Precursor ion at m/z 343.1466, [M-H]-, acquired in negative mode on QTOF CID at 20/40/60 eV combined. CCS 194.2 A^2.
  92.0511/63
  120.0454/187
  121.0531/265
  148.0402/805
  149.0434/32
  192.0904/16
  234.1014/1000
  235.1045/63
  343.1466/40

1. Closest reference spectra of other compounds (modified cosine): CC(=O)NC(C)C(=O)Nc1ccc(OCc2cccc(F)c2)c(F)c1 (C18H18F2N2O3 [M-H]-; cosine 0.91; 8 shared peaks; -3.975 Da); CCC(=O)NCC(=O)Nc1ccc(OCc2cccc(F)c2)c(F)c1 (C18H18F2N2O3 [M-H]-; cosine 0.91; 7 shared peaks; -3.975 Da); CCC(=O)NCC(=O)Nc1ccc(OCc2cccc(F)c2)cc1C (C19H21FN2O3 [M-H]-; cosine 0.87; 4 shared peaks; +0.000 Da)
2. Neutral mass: 344.1536
3. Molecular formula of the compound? C19H21FN2O3
4. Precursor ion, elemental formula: C19H20FN2O3-
5. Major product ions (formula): 234.1014 C12H14N2O3-; 148.0402 C8H6NO2-; 121.0531 C7H7NO-
6. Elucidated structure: C(C)(=O)NC(C)C(=O)Nc1ccc(OCc2cccc(F)c2)cc1C
